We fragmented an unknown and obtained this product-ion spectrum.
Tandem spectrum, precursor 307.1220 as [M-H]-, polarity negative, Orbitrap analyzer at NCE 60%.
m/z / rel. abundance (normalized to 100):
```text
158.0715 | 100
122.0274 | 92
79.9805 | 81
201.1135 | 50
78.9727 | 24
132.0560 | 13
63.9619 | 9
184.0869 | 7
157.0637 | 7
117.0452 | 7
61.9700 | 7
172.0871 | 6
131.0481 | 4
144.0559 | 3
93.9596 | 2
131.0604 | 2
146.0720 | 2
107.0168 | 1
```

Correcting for [M-H]-, the parent compound comes out at 307.1220 + 1.0073 = 308.1293 Da.
A 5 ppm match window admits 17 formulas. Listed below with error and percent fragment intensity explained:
C9H20F4N4OS -0.4 ppm, 20%
C14H17FN4O3 +2.6 ppm, 48%
C10H16N10S +4.1 ppm, 34%
C14H20N4O2S -4.6 ppm, 99%
C11H21ClF4N2O +4.6 ppm, 42%
Anyone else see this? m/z 122.0274 fits C3H8NO2S- from C14H20N4O2S but nothing from C14H17FN4O3.
Note: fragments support C14H20N4O2S best. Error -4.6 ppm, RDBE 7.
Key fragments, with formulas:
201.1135 C11H13N4-, loss of C3H6O2S
158.0715 C9H8N3-, loss of C5H11NO2S
132.0560 C7H6N3-, loss of C7H13NO2S
122.0274 C3H8NO2S-, loss of C11H11N3
79.9805 H2NO2S-, loss of C14H17N3
78.9727 HNO2S-, loss of C14H18N3
63.9619 O2S-, loss of C14H19N4
Cleavage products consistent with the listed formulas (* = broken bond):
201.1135 *N1CCN(c2nc3ccccc3[nH]2)CC1
132.0560 *N(*)c1nc2ccccc2[nH]1
122.0274 *N(*)S(=O)(=O)CCC
Taken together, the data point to CCCS(=O)(=O)N1CCN(c2nc3ccccc3[nH]2)CC1 (C14H20N4O2S).
